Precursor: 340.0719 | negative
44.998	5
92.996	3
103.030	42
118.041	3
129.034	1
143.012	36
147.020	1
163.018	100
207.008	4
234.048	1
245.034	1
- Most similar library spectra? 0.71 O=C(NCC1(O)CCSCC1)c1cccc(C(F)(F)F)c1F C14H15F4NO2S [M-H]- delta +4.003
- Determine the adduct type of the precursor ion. [M+HCOO]-
- Candidate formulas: C11H19ClNO4P (-1.1 ppm), C14H9F4N3 (+1.5 ppm), C11H10F5N3O (-2.4 ppm), C7H16ClF2N3O5 (-3.2 ppm); 22 CHNOPSFCl formulas within 5 ppm
- Provide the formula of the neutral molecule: C14H9F4N3
- Sum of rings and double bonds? 10
- Resolved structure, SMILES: FC(F)(F)c1cc(F)cc(CNc2ccc(C#N)nc2)c1
- Which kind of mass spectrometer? Orbitrap ID-X
- Collision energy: NCE 60%
